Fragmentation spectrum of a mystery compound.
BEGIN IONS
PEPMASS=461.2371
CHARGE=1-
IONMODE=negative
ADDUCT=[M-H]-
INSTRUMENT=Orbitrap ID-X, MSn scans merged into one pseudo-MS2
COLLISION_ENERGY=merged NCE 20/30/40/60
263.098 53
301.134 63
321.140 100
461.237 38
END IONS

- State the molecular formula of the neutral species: C27H31FN4O2
- Top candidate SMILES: O=C(NCCN1CCCC1)c1cc(-c2ccc(CN3CCOCC3)cc2)nc2ccc(F)cc12
